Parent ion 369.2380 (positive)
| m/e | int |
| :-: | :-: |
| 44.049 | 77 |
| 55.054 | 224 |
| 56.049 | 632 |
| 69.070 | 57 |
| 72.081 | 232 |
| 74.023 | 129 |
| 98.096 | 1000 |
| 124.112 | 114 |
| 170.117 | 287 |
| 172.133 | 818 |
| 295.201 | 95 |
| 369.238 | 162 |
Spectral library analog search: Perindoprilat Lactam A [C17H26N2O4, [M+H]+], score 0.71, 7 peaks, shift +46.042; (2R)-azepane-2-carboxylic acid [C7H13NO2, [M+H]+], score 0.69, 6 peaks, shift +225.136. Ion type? [M+H]+. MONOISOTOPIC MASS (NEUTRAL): 368.2311. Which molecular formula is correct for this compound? C19H32N2O5. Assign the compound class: Amino acids, peptides, and analogues. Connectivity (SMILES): CCCC(NC(C)C(=O)N1C(C(=O)O)CC2CCCCC21)C(=O)OCC. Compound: Perindopril. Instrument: Orbitrap ID-X, MSn scans merged into one pseudo-MS2. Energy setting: NCE 20/30/40/60 merged.
